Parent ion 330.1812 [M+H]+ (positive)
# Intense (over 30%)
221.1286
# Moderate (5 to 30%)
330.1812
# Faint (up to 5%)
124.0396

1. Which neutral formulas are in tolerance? C18H23N3O3 (-0.1 ppm), C9H25FN7O3P (-0.4 ppm), C12H29Cl2N5O (-3.0 ppm), C11H20FN9O2 (+4.6 ppm); 17 CHNOPSFCl formulas within 5 ppm
2. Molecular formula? C18H23N3O3
3. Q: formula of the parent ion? C18H24N3O3+
4. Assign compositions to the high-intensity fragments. 221.1286 C12H17N2O2+
5. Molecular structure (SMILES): Cc1cc(OCC2CCCN(C(=O)c3c(C)noc3C)C2)ccn1
6. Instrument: Orbitrap ID-X
7. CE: NCE 15
